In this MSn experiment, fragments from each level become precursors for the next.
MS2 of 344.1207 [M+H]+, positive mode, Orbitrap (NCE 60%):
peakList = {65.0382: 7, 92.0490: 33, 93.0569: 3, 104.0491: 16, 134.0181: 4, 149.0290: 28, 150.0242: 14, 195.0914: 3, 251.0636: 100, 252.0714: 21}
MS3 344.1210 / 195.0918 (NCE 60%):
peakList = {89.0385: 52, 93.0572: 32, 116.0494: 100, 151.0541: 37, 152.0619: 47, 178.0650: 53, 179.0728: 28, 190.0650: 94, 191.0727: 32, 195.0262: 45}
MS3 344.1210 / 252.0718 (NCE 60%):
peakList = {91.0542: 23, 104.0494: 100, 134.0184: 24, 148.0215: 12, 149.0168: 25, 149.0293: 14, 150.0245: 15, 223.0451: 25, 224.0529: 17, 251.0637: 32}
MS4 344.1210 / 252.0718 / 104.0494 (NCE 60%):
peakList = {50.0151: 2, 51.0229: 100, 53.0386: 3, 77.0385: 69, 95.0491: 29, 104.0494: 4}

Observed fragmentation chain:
C21H18N3S+, minus C6H6N gives C15H12N2S+
formula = C21H17N3S
smiles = c1ccc(N=c2scc(-c3ccccc3)n2Cc2cccnc2)cc1
